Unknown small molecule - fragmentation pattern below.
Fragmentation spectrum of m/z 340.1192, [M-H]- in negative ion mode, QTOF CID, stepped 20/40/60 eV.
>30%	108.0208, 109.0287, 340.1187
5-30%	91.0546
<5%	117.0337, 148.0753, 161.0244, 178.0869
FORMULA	C19H19NO5
SMILES	CN(CC1COc2ccccc2O1)C(=O)Cc1cccc(C(=O)O)c1
